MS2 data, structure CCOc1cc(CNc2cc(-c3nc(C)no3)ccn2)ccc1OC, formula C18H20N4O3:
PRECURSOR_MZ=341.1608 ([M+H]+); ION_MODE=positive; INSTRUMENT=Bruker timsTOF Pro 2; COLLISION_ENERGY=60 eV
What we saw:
tall (30-100%): 94.042 122.037 137.060 [C8H9O2+]
medium (5-30%): 106.053 [C6H6N2+] 165.092 [C10H13O2+]
short (0-5%): 77.039 [C6H5+] 79.055 [C6H7+] 83.025 [C3H3N2O+] 91.055 [C7H7+] 105.034 [C7H5O+] 107.050 [C7H7O+] 109.065 [C7H9O+] 119.025
CCS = 187.3
